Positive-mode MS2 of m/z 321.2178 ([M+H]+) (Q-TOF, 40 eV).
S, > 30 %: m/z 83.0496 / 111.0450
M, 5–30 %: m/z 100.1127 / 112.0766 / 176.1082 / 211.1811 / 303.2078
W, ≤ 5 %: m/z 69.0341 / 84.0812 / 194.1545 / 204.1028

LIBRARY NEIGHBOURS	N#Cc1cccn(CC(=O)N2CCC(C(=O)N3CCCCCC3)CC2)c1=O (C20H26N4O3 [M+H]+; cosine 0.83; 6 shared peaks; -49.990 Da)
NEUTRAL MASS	320.2100
CANDIDATE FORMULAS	C18H28N2O3 (+1.7 ppm), C15H29FN2O4 (-1.9 ppm), C11H25FN8O2 (+6.5 ppm); 15 CHNOPSFCl formulas within 10 ppm
FORMULA	C18H28N2O3
DIAGNOSTIC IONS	84.0812 = tetrahydropyridinium (piperidine type)
RDBE	6
SMILES	O=C(C1CCN(Cc2ccc(CO)o2)CC1)N1CCCCCC1
